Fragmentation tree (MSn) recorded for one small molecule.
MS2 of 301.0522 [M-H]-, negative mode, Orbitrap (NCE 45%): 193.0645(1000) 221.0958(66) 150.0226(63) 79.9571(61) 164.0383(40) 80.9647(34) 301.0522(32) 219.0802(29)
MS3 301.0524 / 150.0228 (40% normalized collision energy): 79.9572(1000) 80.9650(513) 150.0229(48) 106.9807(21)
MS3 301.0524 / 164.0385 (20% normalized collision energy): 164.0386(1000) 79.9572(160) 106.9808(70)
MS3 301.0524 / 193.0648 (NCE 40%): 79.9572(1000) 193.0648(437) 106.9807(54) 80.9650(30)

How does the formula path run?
C8H17N2O6S2-, minus C4H9NO3S gives C4H8NO3S-
C8H17N2O6S2-, minus C3H7NO3S gives C5H10NO3S-
C8H17N2O6S2-, minus C2H4O3S gives C6H13N2O3S-
What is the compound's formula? C8H18N2O6S2
Identify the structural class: Organoheterocyclic compounds > Diazinanes > Piperazines
Name: PIPES
Structure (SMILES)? O=S(=O)(O)CCN1CCN(CCS(=O)(=O)O)CC1
